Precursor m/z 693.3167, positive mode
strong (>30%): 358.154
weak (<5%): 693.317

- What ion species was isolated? [2M+Na]+
- Chemical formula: C20H21N3O2
- Instrument: Bruker timsTOF Pro 2
- CE: 20/40/60 eV combined
- Collision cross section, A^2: 256.9
